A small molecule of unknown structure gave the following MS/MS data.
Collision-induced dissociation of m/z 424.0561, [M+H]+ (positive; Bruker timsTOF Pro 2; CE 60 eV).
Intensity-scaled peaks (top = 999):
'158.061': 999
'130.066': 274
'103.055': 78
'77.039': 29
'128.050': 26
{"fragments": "158.061 C10H8NO+; 130.066 C9H8N+", "formula": "C18H18ClN3O3S2", "groups": "amide; sulfonamide; benzene ring; indole; piperazine; thiophene; aryl chloride", "smiles": "Cn1cc(C(=O)N2CCN(S(=O)(=O)c3ccc(Cl)s3)CC2)c2ccccc21"}
